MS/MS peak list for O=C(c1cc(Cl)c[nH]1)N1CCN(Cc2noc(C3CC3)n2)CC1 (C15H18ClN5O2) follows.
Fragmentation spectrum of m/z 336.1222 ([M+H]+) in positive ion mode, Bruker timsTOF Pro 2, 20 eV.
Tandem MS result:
226.075 999
209.140 682
99.092 368
336.123 93
83.060 25
268.095 22
